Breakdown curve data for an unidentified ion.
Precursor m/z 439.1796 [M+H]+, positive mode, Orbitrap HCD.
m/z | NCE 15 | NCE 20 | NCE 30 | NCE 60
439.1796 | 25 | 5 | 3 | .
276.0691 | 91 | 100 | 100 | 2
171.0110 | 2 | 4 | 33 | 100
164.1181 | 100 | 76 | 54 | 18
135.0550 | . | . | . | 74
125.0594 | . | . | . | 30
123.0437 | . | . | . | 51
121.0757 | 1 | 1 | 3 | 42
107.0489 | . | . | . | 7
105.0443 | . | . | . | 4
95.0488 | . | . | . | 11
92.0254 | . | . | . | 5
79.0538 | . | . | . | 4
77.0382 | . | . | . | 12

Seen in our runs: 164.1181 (C9H14N3+) tops the low-energy scan, 171.0110 (C7H7O3S+) tops the high-energy scan.
{"fragments": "276.0691 C14H14NO3S+; 171.0110 C7H7O3S+; 164.1181 C9H14N3+; 121.0757 C7H9N2+; 95.0488 C6H7O+; 77.0382 C6H5+", "formula": "C23H26N4O3S", "smiles": "COc1ccc(S(=O)(=O)Nc2ccc(CN3CCN(c4ccccn4)CC3)cc2)cc1"}
